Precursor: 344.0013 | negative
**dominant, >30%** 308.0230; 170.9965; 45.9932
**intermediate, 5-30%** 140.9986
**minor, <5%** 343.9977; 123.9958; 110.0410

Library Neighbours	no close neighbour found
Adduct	[M+Cl]-
Formula	C13H9ClFN3O3
Fragments	308.0230 C13H8ClFN3O3-, 170.9965 C6H4ClN2O2-, 45.9932 NO2-
Smiles	O=C(Nc1ccc(F)cc1)Nc1ccc(Cl)c([N+](=O)[O-])c1
Name	DTHIB
Instrument	Orbitrap ID-X, MSn scans merged into one pseudo-MS2
Collision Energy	merged NCE 15/20/40/60
